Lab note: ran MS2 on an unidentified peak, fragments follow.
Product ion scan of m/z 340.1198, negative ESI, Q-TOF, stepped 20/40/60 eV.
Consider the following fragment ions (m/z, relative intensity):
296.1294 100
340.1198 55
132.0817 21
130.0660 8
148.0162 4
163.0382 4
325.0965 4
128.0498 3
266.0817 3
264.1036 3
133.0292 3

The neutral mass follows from [M-H]- as 340.1198 + 1.0073 = 341.1271 Da.
10 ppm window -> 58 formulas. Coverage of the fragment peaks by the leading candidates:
C12H19N7O3S +0.2 ppm, 100%
C19H19NO5 +2.2 ppm, 100%
C14H20ClN5O3 +4.7 ppm, 100%
Result: C19H19NO5 (+2.2 ppm, RDBE 11). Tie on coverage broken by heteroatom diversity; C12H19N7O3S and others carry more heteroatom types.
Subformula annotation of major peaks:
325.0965 C18H15NO5-, loss of a methyl radical (CH3)
296.1294 C18H18NO3-, loss of carbon dioxide (CO2)
163.0382 C9H7O3-, loss of C10H11NO2
148.0162 C8H4O3-, loss of C11H14NO2
132.0817 C9H10N-, loss of C10H8O5
130.0660 C9H8N-, loss of C10H10O5
128.0498 C9H6N-, loss of C10H12O5
The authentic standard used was 1-(2,3-dimethoxybenzoyl)-1,2,3,4-tetrahydroquinoline-5-carboxylic acid, C19H19NO5, SMILES COc1cccc(C(=O)N2CCCc3c(C(=O)O)cccc32)c1OC.
